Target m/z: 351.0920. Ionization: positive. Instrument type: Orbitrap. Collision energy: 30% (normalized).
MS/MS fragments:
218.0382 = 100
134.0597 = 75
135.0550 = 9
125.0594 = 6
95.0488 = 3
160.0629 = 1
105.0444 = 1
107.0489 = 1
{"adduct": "[M+H]+", "formula": "C18H14N4O2S", "smiles": "COc1ccc(C2Nn3c(nnc3-c3cc4ccccc4o3)S2)cc1", "name": "4-[3-(1-benzofuran-2-yl)-5,6-dihydro[1,2,4]triazolo[3,4-b][1,3,4]thiadiazol-6-yl]phenyl methyl ether"}
